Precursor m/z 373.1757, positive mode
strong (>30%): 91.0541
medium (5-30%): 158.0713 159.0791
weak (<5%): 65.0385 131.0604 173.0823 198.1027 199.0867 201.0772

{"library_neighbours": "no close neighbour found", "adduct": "[M+H]+", "candidate_formulas": "C19H30FO2PS (-1.1 ppm), C14H30Cl2N4O3 (-2.9 ppm), C21H20N6O (-3.9 ppm); 39 CHNOPSFCl formulas within 5 ppm", "formula": "C21H20N6O", "fragments": "201.0772 C10H9N4O+, 199.0867 C12H11N2O+, 159.0791 C9H9N3+, 158.0713 C9H8N3+, 91.0541 C7H7+", "smiles": "Cc1c(C(=O)NCc2ccc(-n3ccnc3)nc2)cnn1Cc1ccccc1", "instrument": "Orbitrap ID-X", "collision_energy": "60% (normalized)"}
